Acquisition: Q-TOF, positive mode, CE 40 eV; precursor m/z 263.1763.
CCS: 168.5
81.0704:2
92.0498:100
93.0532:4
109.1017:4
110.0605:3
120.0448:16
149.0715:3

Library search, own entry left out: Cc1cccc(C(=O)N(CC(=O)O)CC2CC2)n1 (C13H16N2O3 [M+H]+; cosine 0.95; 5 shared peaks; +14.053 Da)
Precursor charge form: [M+H]+
Formula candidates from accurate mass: C8H22N8S (+0.8 ppm), C12H23FN2O3 (-0.9 ppm), C15H22N2O2 (+3.4 ppm), C10H23ClN6 (+6.7 ppm); 8 CHNOPSFCl formulas within 10 ppm
Anyone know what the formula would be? C15H22N2O2
For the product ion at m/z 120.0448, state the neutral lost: C8H17NO
Predicted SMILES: Cc1cccc(C(=O)NCC(O)C2CCCCC2)n1
Name: N-(2-cyclohexyl-2-hydroxyethyl)-6-methylpyridine-2-carboxamide
